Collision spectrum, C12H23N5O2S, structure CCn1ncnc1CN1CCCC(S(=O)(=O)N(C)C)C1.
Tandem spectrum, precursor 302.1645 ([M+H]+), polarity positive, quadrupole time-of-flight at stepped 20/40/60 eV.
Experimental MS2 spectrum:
Low: 68.049 / 70.065 / 81.057 / 110.071 | Mid: 98.097 / 162.059 / 207.098 / 257.107 | High: 96.081 / 193.145 / 205.101 / 302.165
CCS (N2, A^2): 165.2
